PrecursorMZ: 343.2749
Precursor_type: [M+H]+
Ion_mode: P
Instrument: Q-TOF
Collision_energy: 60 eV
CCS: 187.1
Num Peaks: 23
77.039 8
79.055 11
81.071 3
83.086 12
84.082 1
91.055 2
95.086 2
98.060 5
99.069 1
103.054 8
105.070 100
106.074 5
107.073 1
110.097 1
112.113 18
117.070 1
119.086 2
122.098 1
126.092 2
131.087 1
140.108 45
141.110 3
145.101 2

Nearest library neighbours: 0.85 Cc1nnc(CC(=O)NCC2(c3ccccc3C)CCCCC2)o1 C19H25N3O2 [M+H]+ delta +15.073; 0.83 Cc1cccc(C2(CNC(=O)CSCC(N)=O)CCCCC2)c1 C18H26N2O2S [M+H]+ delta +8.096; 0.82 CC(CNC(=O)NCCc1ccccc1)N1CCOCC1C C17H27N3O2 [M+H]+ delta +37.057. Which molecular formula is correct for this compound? C22H34N2O. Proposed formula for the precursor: C22H35N2O+. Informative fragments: 77.039 = phenyl. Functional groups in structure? amide, tertiary amine, benzene ring, piperidine. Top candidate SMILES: C1CC(C(=O)NCC2(c3cccc(C)c3)CCCCC2)CC(C)N1C.
